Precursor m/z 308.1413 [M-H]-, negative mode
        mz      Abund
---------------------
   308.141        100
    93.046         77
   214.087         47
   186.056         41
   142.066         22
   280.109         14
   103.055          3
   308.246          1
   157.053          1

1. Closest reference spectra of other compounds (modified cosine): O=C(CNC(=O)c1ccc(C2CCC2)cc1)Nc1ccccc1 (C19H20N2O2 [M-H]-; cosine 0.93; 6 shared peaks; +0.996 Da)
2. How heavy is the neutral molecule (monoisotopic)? 309.1477
3. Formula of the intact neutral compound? C18H19N3O2
4. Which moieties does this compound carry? amide, benzene ring, pyridine
5. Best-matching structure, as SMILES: O=C(CNC(=O)c1ccc(C2CCC2)cc1)Nc1cccnc1
6. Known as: 2-[(4-cyclobutylphenyl)formamido]-N-(pyridin-3-yl)acetamide
7. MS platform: Bruker timsTOF Pro 2
8. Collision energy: stepped 20/40/60 eV
9. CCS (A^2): 185.9
